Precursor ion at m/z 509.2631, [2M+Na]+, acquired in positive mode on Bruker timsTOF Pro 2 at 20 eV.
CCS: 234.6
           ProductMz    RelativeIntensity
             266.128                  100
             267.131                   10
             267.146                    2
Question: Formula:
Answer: C14H17N3O
Question: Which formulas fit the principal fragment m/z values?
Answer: 266.128 C14H17N3NaO+
